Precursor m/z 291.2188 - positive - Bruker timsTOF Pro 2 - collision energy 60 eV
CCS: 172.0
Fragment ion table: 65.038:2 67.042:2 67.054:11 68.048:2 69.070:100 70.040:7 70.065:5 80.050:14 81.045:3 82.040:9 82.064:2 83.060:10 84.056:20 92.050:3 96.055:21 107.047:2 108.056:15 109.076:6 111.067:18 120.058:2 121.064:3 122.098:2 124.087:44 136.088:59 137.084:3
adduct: [M+H]+
formula: C16H26N4O
name: N-[2-(4-cyclopropyl-4H-1,2,4-triazol-3-yl)ethyl]-1-(2-methylpropyl)cyclobutane-1-carboxamide
smiles: CC(C)CC1(C(=O)NCCc2nncn2C2CC2)CCC1
